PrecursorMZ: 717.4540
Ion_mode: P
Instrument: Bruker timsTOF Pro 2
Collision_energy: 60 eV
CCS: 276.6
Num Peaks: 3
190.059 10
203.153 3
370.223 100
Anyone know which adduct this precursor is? [2M+Na]+. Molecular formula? C18H29N5O2. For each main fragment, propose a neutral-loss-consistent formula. 203.153 C11H20N2Na+; 190.059 C7H9N3NaO2+. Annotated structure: Cc1noc(CCCNC(=O)N2CCN(C3CC4CCC3C4)CC2)n1.
